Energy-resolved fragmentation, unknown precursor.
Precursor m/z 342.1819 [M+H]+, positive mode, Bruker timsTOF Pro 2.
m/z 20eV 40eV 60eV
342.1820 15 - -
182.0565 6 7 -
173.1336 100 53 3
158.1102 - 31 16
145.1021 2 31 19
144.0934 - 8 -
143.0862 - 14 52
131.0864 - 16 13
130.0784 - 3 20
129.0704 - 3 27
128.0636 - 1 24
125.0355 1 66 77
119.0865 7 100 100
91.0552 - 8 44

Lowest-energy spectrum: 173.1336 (C13H17+) on top. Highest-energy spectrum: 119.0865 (C9H11+) on top.
{"fragments": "173.1336 C13H17+, 158.1102 C12H14+, 145.1021 C11H13+, 143.0862 C11H11+, 131.0864 C10H11+, 130.0784 C10H10+, 129.0704 C10H9+, 128.0636 C10H8+", "formula": "C19H23N3O3", "smiles": "OC(=O)c1cnn(CC(=O)N2CCCCC2c2cccc(C)c2C)c1"}
